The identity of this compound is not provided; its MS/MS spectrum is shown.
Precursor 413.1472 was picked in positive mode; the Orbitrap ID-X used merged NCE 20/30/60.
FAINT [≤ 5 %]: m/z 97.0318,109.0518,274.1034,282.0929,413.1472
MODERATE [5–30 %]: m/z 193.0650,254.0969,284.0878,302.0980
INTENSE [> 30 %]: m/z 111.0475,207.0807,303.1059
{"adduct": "[M+H]+", "formula": "C26H18F2N2O", "smiles": "O=C1c2ccccc2C(Cc2ccnc(F)c2)(Cc2ccnc(F)c2)c2ccccc21"}
